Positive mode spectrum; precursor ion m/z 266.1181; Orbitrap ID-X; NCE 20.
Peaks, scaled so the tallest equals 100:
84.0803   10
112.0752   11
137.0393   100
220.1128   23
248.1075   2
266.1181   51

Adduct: [M+H]+
Formula: C14H16FNO3
Smiles: Cc1ccc(C(=O)N2CCC(C)(C(=O)O)C2)cc1F
